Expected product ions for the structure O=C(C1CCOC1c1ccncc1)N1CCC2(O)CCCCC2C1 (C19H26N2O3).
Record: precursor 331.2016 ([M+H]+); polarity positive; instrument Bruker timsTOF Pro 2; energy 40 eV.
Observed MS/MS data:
MAJOR: m/z 148.076 [C9H10NO+], 138.128 [C9H16N+], 148.040 [C8H6NO2+]
MODERATE: m/z 164.108 [C10H14NO+], 331.201 [C19H27N2O3+], 176.070 [C10H10NO2+], 313.190 [C19H25N2O2+], 109.101 [C8H13+]
MINOR: m/z 227.154 [C15H19N2+], 122.097 [C8H12N+], 122.060 [C7H8NO+], 108.044 [C6H6NO+], 136.076 [C8H10NO+]
